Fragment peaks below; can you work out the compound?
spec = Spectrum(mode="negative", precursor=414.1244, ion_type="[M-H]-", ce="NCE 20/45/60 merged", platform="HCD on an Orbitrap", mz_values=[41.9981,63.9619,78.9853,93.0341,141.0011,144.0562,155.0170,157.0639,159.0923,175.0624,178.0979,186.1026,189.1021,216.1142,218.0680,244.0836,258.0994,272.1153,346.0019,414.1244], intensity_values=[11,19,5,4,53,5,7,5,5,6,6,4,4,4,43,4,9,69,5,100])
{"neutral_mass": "415.1314", "precursor_ion": "C19H20N5O4S-", "fragments": "272.1153 C13H14N5O2-, 218.0680 C9H8N5O2-, 141.0011 C6H5O2S-, 63.9619 O2S-, 41.9981 CNO-", "diagnostic_ions": "41.9981 = cyanate", "formula": "C19H21N5O4S", "rdbe": "12", "groups": "amide; sulfone; benzene ring; pyrazole", "smiles": "CCC(CS(=O)(=O)c1ccccc1)NC(=O)c1cnn(-c2ccc(=O)[nH]n2)c1C"}
